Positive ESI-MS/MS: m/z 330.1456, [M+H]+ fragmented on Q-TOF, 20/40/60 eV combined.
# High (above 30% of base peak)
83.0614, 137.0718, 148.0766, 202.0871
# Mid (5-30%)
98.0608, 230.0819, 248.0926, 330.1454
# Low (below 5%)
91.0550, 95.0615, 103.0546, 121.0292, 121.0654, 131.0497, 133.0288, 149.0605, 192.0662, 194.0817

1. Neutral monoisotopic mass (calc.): 329.1376
2. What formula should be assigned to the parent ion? C17H20N3O4+
3. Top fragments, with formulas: 148.0766 C9H10NO+; 137.0718 C7H9N2O+; 83.0614 C4H7N2+
4. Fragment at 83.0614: C4H7N2+
5. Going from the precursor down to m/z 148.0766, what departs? C8H10N2O3
6. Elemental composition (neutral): C17H19N3O4
7. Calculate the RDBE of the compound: 10
8. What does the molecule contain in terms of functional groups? carboxylic acid, amide, benzene ring, pyrazole
9. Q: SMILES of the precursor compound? Cc1cnn(CCC(=O)N2CCOc3ccccc3C2C(=O)O)c1
